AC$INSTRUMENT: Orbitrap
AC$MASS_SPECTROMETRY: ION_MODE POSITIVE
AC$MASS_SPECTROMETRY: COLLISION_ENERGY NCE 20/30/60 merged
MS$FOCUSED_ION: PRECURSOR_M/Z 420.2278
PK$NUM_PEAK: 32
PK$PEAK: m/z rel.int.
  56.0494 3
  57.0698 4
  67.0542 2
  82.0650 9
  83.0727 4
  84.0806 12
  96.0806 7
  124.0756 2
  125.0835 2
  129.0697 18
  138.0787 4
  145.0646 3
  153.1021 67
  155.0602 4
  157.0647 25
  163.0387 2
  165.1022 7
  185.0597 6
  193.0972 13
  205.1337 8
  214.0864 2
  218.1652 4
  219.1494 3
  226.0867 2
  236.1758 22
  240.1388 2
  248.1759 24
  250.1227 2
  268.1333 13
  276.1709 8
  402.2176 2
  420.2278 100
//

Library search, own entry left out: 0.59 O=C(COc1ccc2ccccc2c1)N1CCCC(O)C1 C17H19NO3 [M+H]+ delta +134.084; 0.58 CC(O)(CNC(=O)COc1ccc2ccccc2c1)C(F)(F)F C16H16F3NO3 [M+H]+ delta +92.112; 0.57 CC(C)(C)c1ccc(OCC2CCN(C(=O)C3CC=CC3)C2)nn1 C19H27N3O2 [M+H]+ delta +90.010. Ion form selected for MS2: [M+H]+. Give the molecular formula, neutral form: C25H29N3O3. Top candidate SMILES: CC(C)(C)c1ccc(=O)n(C2CCN(C(=O)COc3ccc4ccccc4c3)CC2)n1.
